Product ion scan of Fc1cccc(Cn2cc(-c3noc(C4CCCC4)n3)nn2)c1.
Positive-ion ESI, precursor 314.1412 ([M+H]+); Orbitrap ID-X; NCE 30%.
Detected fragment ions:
strong (>30%): 109.0444
medium (5-30%): 314.1413 190.0775 163.0665 69.0696
weak (<5%): 145.0757
